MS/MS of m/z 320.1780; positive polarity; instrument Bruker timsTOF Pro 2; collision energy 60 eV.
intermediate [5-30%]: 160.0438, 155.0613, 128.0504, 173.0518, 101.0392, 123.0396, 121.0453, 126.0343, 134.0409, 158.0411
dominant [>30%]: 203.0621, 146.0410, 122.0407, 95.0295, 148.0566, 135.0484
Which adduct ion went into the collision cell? [M+H]+
Single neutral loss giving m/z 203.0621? C6H15NO
Candidate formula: C17H22FN3O2
Identify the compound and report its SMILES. CCCC(C)(CO)NC(=O)c1nn(-c2ccc(F)cc2)cc1C
